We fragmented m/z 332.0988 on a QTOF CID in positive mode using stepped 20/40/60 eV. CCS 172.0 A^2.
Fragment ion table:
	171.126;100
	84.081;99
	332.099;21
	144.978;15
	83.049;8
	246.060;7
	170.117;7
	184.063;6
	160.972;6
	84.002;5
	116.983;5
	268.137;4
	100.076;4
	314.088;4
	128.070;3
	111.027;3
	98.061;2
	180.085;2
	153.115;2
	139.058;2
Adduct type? [M+H]+
What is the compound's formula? C14H21NO4S2
functional_groups: sulfonamide, morpholine, thiophene
Proposed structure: C12(CCOC1)CN(S(=O)(=O)c1sccc1C)CC(C)(C)O2
Name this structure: 7,7-dimethyl-9-[(3-methylthiophen-2-yl)sulfonyl]-2,6-dioxa-9-azaspiro[4.5]decane
